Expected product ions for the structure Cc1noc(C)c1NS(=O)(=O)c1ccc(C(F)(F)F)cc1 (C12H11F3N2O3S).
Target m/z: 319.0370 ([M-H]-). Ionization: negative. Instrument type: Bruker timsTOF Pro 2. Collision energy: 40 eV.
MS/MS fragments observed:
{"msms": [[145.027,999],[161.022,202],[208.989,143]]}
